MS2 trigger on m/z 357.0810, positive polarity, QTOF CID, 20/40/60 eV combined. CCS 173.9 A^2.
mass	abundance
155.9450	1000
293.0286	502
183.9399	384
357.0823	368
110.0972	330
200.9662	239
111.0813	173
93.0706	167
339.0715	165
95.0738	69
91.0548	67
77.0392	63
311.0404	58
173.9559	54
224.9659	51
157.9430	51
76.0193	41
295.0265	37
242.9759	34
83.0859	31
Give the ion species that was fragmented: [M+H]+
What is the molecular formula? C15H21BrN2O3
Name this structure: 5-bromo-N-[3-ethoxy-1-(hydroxymethyl)-2,2-dimethylcyclobutyl]pyridine-2-carboxamide
SMILES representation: OCC1(NC(=O)c2ccc(Br)cn2)CC(OCC)C1(C)C
